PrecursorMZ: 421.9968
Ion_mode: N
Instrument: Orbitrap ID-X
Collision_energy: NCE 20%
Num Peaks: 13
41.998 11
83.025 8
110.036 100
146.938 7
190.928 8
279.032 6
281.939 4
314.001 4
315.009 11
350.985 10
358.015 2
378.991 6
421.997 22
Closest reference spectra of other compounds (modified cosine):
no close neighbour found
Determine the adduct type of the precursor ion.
[M-H]-
Based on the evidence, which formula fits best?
C17H12Cl3N5O2
Report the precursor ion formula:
C17H11Cl3N5O2-
Top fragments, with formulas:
378.991 C16H10Cl3N4O-, 110.036 C4H4N3O-, 41.998 CNO-
Which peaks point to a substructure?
41.998 = cyanate
Calculate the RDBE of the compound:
13
Which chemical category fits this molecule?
Benzophenones
Compound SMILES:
NC(=O)c1nnn(Cc2cc(Cl)c(C(=O)c3ccc(Cl)cc3)c(Cl)c2)c1N
Known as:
Carboxyamidotriazole
